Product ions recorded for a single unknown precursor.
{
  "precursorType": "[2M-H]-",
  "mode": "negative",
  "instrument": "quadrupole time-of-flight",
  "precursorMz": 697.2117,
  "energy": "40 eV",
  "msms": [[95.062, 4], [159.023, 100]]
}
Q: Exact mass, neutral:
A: 349.1096
Q: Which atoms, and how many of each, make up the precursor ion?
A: C32H37N6O8S2-
Q: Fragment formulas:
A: 159.023 C5H7N2O2S-; 95.062 C5H7N2-
Q: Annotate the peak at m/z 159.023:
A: C5H7N2O2S-
Q: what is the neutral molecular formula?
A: C16H19N3O4S
Q: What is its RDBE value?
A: 9
Q: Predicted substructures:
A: carboxylic acid, sulfonamide, benzene ring, pyrazole
Q: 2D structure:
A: Cc1cccc2c1CCN(S(=O)(=O)c1cnn(C)c1C)C2C(=O)O
